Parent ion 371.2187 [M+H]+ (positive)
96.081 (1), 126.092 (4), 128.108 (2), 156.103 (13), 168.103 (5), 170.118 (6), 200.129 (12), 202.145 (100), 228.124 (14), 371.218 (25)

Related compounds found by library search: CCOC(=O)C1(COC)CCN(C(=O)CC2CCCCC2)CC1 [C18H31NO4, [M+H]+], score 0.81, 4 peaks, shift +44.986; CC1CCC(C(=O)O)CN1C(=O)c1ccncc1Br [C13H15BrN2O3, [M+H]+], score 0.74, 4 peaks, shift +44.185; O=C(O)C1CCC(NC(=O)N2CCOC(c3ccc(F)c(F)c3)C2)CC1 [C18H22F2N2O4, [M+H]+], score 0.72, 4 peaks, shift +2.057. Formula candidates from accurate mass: C17H36FO3PS (+2.0 ppm), C18H30N2O6 (+2.8 ppm), C20H35O2PS (+5.1 ppm), C18H33ClF2O3 (+7.5 ppm), C23H30O4 (-8.1 ppm); 48 CHNOPSFCl formulas within 10 ppm. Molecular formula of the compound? C18H30N2O6. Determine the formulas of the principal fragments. 228.124 C11H18NO4+; 202.145 C10H20NO3+; 200.129 C10H18NO3+; 170.118 C9H16NO2+; 156.103 C8H14NO2+. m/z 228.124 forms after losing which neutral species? C7H13NO2. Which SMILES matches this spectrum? C1CC(NC(=O)N2CCC(COC)(C(=O)OCC)CC2)CCC1C(=O)O. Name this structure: 4-{[4-(ethoxycarbonyl)-4-(methoxymethyl)piperidine-1-carbonyl]amino}cyclohexane-1-carboxylic acid. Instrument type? Bruker timsTOF Pro 2. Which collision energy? 20 eV. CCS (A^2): 192.9.
